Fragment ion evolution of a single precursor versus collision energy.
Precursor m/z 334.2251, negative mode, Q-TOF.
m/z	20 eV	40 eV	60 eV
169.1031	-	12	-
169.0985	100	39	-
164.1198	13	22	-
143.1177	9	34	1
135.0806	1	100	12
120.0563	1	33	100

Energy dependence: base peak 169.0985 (C8H13N2O2-) at low CE -> 120.0563 (C6H6N3-) at high CE.
1. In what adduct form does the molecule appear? [M-H]-
2. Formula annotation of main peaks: 169.0985 C8H13N2O2-, 164.1198 C9H14N3-, 143.1177 C7H15N2O-, 120.0563 C6H6N3-
3. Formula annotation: C17H29N5O2
4. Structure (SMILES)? CCC(C)NC(=O)C(C)NC(=O)Nc1ccc(N(CC)CC)nc1
